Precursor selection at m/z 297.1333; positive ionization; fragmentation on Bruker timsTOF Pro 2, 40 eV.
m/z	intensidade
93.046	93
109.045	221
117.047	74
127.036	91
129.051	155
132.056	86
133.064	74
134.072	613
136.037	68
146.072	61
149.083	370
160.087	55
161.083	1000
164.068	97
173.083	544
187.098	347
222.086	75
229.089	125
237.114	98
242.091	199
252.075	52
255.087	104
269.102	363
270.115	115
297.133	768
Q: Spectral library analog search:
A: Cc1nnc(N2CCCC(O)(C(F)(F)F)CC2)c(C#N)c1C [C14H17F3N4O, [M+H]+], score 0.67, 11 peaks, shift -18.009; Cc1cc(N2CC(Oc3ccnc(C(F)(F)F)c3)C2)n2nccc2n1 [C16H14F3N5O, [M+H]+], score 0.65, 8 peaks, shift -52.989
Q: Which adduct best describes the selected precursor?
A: [M+H]+
Q: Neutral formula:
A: C14H15F3N4
Q: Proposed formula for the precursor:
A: C14H16F3N4+
Q: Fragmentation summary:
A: 173.083 C9H9N4+; 161.083 C8H9N4+; 134.072 C7H8N3+
Q: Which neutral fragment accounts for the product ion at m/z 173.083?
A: C5H7F3
Q: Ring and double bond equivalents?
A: 8
Q: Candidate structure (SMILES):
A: Cc1nnc(N2CC3CCC3(C(F)(F)F)C2)c(C#N)c1C
